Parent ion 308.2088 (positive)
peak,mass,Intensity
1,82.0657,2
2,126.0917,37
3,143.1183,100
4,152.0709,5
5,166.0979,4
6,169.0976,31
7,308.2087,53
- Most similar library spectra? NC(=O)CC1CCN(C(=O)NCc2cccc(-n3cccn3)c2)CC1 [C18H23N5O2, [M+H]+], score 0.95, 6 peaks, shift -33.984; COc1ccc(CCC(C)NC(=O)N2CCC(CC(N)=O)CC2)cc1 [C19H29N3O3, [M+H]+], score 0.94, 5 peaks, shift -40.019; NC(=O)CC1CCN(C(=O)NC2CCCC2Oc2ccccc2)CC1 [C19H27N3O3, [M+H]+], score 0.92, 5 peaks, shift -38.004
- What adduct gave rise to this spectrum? [M+H]+
- Which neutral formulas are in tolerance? C15H25N5O2 (+2.3 ppm), C15H33NOS2 (+3.8 ppm), C10H26ClN9 (+5.1 ppm), C10H23F2N9 (-9.5 ppm); 9 CHNOPSFCl formulas within 10 ppm
- Candidate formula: C15H25N5O2
- Which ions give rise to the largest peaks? 169.0976 C8H13N2O2+; 166.0979 C8H12N3O+; 152.0709 C8H10NO2+; 143.1183 C7H15N2O+; 126.0917 C7H12NO+
- Inferred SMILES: Cc1[nH]ncc1CCCNC(=O)N1CCC(CC(N)=O)CC1
- Instrument: Bruker timsTOF Pro 2
- Which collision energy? 20 eV
- CCS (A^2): 165.5
